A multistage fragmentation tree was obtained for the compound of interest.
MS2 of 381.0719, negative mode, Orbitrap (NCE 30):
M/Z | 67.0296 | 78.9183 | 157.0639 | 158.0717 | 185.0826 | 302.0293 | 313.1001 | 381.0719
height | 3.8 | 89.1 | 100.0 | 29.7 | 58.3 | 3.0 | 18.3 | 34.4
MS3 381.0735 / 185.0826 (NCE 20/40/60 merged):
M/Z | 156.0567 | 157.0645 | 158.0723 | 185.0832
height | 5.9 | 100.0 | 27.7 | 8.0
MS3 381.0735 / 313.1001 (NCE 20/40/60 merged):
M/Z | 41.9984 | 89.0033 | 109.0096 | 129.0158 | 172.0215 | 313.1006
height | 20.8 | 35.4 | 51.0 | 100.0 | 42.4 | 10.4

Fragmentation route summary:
C19H18BrN4-, minus C9H9Br gives C10H9N4-
By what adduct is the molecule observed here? [M-H]-
Chemical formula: C19H19BrN4
Q: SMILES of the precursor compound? Brc1cccc(C2(CNC(c3cccnc3)c3ncc[nH]3)CC2)c1
